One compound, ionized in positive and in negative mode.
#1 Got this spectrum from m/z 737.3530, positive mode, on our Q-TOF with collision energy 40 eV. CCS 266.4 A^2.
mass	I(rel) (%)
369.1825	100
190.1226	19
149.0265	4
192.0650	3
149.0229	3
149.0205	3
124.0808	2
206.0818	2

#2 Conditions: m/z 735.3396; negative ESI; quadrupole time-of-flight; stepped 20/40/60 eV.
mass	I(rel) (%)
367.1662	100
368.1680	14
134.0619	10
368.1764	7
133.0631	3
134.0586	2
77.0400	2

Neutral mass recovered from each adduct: 368.1729 from 737.3530 as [2M+H]+, 368.1734 from 735.3396 as [2M-H]-.
Formula	C21H24N2O4
Fragments	from the [2M+H]+ precursor, 369.1825 C21H25N2O4+; 190.1226 C12H16NO+
Smiles	CN(CC1OCCN(C)C1c1ccccc1)C(=O)c1cccc(C(=O)O)c1
